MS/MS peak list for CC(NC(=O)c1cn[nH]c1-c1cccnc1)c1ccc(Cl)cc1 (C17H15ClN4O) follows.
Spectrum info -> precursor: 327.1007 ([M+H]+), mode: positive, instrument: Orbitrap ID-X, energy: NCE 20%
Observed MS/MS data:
m/z 139.0307 <48> [C8H8Cl+] / 172.0504 <23> [C9H6N3O+] / 174.0660 <25> [C9H8N3O+] / 189.0769 <80> [C9H9N4O+] / 327.1004 <999> [C17H16ClN4O+].
